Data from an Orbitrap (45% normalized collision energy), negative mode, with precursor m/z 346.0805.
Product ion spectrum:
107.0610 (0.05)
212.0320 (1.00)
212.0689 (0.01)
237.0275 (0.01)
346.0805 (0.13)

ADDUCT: [M-H]-
NEUTRAL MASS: 347.0882
FORMULA: C17H12F3N3O2
FRAGMENTS: 107.0610 C6H7N2-
SMILES: Cc1ccnc(NC(=O)c2c[nH]c3c(C(F)(F)F)cccc3c2=O)c1
